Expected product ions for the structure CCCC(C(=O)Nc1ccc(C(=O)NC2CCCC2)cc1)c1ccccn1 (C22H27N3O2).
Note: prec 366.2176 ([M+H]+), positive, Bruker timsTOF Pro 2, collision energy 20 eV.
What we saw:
s, > 30 %: 134.0970 [C9H12N+]	162.0918 [C10H12NO+]	366.2183 [C22H28N3O2+]	205.1341 [C12H17N2O+]
w, ≤ 5 %: 119.0612 [C7H7N2+]	348.2081 [C22H26N3O+]	187.1233 [C12H15N2+]
